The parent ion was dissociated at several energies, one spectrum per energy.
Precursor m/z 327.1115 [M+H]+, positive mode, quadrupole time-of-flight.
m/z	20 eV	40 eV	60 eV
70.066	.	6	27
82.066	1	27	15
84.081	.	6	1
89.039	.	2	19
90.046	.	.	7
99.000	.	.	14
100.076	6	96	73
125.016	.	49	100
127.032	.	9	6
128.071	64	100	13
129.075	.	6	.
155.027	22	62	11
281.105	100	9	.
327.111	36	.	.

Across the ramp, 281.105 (C14H18ClN2O2+) is the base peak at the low end and 125.016 (C7H6Cl+) at the high end.
Fragment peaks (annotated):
281.105 C14H18ClN2O2+; 155.027 C8H8ClO+; 128.071 C6H10NO2+; 125.016 C7H6Cl+; 100.076 C5H10NO+; 99.000 C5H4Cl+; 89.039 C7H5+; 82.066 C5H8N+
Elemental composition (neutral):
C15H19ClN2O4
Best-matching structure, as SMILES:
COc1ccc(Cl)cc1CNC(=O)CN1CCCC1C(=O)O
State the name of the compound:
1-({[(5-chloro-2-methoxyphenyl)methyl]carbamoyl}methyl)pyrrolidine-2-carboxylic acid
